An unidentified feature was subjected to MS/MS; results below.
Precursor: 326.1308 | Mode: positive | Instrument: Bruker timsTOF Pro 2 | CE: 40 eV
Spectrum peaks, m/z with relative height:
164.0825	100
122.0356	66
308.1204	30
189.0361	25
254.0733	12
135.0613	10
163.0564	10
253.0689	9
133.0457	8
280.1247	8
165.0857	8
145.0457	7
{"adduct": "[M+H]+", "formula": "C18H16FN3O2", "groups": "amide, benzene ring, furan, pyrazole, aryl fluoride", "smiles": "C1CCCn2nc(NC(=O)c3occc3-c3ccc(F)cc3)cc21"}
